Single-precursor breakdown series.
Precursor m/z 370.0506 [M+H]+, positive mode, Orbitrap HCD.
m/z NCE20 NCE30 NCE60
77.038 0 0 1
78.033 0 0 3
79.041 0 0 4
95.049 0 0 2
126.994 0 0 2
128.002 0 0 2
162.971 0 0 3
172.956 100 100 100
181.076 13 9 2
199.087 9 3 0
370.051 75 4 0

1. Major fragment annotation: 181.076 C12H9N2+, 172.956 C7H3Cl2O+
2. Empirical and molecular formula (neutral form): C19H13Cl2N3O
3. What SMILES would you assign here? O=C(NN=C(c1ccccc1)c1cccnc1)c1ccc(Cl)cc1Cl
